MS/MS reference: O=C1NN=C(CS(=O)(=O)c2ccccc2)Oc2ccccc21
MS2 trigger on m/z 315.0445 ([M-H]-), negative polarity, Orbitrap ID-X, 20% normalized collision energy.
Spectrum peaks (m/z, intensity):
{"msms": [[141.0008, 345], [180.0115, 236], [180.9960, 131], [315.0435, 999]]}
